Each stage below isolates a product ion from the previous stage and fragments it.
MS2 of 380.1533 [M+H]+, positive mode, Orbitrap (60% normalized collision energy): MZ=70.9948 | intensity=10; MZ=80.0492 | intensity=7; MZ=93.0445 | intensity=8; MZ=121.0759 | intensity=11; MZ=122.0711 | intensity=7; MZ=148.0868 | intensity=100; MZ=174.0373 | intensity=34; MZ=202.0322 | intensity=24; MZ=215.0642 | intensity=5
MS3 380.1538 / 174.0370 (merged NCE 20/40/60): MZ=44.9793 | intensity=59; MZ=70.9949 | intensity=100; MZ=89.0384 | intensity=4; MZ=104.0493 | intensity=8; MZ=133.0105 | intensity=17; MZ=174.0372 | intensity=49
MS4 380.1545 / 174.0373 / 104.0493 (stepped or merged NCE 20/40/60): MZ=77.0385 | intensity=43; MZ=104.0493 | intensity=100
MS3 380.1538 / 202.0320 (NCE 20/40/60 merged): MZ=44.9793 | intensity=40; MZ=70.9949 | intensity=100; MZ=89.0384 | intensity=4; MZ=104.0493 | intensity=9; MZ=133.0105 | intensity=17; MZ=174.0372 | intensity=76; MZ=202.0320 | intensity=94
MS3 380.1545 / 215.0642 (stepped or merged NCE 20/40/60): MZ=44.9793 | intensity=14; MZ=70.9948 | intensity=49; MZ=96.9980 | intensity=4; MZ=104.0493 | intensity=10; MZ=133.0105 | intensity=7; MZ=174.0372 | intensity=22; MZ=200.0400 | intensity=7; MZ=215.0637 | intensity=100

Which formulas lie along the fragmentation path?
C20H22N5OS+, minus C10H14N4O gives C10H8NS+
C20H22N5OS+, minus C9H14N4 gives C11H8NOS+
C20H22N5OS+, minus C8H11N3O gives C12H11N2S+
Formula: C20H21N5OS
Smiles: n1nc(N2CC(N(C)C(=O)c3sc(-c4ccccc4)nc3C)C2)ccc1C
